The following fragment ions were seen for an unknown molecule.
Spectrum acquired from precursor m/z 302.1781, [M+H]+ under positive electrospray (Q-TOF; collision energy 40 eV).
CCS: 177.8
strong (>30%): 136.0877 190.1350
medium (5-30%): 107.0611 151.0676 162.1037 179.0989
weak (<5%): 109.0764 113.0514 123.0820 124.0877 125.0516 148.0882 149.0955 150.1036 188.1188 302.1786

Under [M+H]+, neutral M equals 302.1781 - 1.0073 = 301.1708 Da.
Note: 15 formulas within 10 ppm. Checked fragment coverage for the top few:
C16H20FN5 +1.8 ppm, 99%
C13H21F2N5O -2.0 ppm, 99%
C15H25ClFN3 -4.3 ppm, 60%
C11H23N7OS +7.8 ppm, 89%
C13H24FN5S -9.4 ppm, 99%
Parsimony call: C16H20FN5 (+1.8 ppm, RDBE 9) beats C13H21F2N5O, which covers the fragments equally but needs more heteroatom kinds.
Assigned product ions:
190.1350 C11H16N3+, loss of C5H5FN2
179.0989 C10H12FN2+, loss of C6H9N3
162.1037 C9H12N3+, loss of C7H9FN2
151.0676 C8H8FN2+, loss of C8H13N3
136.0877 C7H10N3+, loss of C9H11FN2
124.0877 C6H10N3+, loss of C10H11FN2
107.0611 C6H7N2+, loss of C10H14FN3
Taken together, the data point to Cc1cc(N2CCC(Nc3ncccc3F)CC2)nc(C)n1 (C16H20FN5).
